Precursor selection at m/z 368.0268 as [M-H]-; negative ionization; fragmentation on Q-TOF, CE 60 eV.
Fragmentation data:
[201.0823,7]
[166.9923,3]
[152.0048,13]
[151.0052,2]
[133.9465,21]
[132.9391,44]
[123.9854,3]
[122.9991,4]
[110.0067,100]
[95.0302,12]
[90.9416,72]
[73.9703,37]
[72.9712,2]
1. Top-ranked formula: C15H13ClFN3O3S
2. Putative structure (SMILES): O=C(NC1CCN(Cc2ccc(F)cc2)C1=O)c1snc(O)c1Cl
